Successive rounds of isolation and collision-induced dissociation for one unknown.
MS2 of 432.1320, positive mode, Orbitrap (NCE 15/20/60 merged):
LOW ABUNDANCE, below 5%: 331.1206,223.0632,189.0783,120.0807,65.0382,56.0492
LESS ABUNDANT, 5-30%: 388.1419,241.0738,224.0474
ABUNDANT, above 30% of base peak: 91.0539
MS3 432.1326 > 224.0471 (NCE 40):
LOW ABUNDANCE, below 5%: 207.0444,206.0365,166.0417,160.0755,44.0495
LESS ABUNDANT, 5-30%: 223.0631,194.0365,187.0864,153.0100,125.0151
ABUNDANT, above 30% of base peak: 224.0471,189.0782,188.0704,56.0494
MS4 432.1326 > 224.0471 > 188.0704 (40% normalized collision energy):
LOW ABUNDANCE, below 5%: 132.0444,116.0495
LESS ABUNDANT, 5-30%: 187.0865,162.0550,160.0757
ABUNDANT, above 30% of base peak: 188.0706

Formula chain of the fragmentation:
C21H23ClN3O5+ -(C10H12N2O3)-> C11H11ClNO2+ -(ClH)-> C11H10NO2+
Adduct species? [M+H]+. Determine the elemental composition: C21H22ClN3O5. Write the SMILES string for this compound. O=C(CNC(=O)OCc1ccccc1)NCCN1Cc2cc(Cl)ccc2OCC1=O.
